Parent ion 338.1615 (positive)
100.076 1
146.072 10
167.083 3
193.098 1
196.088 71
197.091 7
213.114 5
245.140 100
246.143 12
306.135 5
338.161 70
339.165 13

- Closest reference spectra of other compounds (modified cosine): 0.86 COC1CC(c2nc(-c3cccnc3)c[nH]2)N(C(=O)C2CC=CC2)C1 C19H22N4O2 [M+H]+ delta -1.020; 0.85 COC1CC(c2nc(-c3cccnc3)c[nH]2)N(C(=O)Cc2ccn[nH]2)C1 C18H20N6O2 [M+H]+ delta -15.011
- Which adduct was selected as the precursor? [M+H]+
- Candidate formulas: C18H19N5O2 (+1.0 ppm), C15H20FN5O3 (-2.4 ppm), C13H19F4N5O (+4.9 ppm); 38 CHNOPSFCl formulas within 10 ppm
- Formula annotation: C18H19N5O2
- Ion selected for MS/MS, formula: C18H20N5O2+
- Key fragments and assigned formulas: 306.135 C17H16N5O+; 245.140 C13H17N4O+; 213.114 C12H13N4+; 196.088 C12H10N3+; 146.072 C8H8N3+
- Can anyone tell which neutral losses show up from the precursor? CH4O (methanol) to 306.135
- how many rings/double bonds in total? 12
- Contained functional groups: amide, methoxy, pyridine, pyrrolidine, imidazole
- Identify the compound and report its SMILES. COC1CC(c2nc(-c3cccnc3)c[nH]2)N(C(=O)c2ccc[nH]2)C1
- Instrument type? Bruker timsTOF Pro 2
- Which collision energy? 20 eV
- Collision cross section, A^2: 181.5
